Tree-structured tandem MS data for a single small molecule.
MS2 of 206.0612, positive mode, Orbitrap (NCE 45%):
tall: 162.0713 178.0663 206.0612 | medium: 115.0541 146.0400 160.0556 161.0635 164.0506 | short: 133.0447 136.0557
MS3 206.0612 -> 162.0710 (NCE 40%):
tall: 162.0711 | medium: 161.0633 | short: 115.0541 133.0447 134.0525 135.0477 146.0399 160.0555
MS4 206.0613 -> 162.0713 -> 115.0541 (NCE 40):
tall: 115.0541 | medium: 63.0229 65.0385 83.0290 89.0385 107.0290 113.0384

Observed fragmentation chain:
C11H9FNO2+ -(CO2)-> C10H9FN+ -(CH2FN)-> C9H7+
ADDUCT: [M+H]+
FORMULA: C11H8FNO2
SMILES: c1(F)ccc2c(C(=O)O)cc(C)nc2c1
